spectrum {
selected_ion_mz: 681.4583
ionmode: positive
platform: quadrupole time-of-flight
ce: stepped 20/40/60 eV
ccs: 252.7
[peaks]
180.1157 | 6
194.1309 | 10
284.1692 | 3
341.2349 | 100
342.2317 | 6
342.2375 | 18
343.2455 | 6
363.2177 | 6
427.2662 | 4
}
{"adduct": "[2M+H]+", "neutral_mass": "340.2263", "formula": "C20H28N4O", "fragments": "341.2349 C20H29N4O+", "name": "4-benzyl-2-methyl-1-[1-(propan-2-yl)-1H-imidazole-4-carbonyl]-1,4-diazepane", "smiles": "N1(C(=O)c2cn(C(C)C)cn2)CCCN(Cc2ccccc2)CC1C"}
